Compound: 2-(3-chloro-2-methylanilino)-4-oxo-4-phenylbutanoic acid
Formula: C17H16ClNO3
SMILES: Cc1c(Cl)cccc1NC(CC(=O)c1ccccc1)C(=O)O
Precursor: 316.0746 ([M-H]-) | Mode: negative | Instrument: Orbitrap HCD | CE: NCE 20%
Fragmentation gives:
strong (>30%): 175.0389
medium (5-30%): 131.0493 140.0263 196.0159
